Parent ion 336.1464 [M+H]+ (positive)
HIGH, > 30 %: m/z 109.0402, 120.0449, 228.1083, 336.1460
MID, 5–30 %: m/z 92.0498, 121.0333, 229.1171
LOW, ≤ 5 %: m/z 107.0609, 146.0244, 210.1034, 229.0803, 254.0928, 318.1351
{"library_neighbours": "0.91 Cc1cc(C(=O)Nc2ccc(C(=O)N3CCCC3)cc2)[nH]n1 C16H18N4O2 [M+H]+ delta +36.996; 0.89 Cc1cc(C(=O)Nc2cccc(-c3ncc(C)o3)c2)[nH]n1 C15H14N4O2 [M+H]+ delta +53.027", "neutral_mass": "335.1382", "formula": "C18H17N5O2", "fragments": "120.0449 C7H6NO+, 109.0402 C5H5N2O+, 92.0498 C6H6N+", "smiles": "Cc1cc(C(=O)Nc2ccc(C(=O)NCc3ccncc3)cc2)[nH]n1", "instrument": "Bruker timsTOF Pro 2", "collision_energy": "stepped 20/40/60 eV", "ccs": "195.3"}
